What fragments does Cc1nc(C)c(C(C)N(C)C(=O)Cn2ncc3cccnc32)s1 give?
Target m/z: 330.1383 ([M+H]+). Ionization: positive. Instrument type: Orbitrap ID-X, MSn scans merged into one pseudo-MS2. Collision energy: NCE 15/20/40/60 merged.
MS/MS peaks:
strong (>30%): 140.053 58.995 132.056 65.039
medium (5-30%): 99.026 191.093 105.045 55.054 78.034 51.023
weak (<5%): 96.044 44.979
